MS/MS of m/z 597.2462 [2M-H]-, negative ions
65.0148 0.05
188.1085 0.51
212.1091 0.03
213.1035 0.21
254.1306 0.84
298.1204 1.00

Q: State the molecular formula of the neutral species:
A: C16H17N3O3
Q: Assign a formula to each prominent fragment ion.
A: 298.1204 C16H16N3O3-, 254.1306 C15H16N3O-, 188.1085 C12H14NO-, 65.0148 C3HN2-
Q: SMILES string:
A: CC1(c2ccccc2)CC(C(=O)Nc2cc(C(=O)O)[nH]n2)C1
Q: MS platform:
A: Bruker timsTOF Pro 2
Q: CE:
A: 40 eV
Q: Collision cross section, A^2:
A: 254.8
